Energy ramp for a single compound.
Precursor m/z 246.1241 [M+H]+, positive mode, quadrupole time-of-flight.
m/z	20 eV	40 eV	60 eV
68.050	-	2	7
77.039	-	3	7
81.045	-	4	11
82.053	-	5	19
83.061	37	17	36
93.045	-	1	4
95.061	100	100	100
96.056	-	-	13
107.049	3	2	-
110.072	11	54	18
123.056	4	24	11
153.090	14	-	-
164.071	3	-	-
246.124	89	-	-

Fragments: 123.056 C6H7N2O+, 110.072 C5H8N3+, 96.056 C4H6N3+, 95.061 C5H7N2+, 83.061 C4H7N2+, 82.053 C4H6N2+, 81.045 C4H5N2+
Formula: C13H15N3O2
Smiles: Cn1nccc1CNC(=O)COc1ccccc1
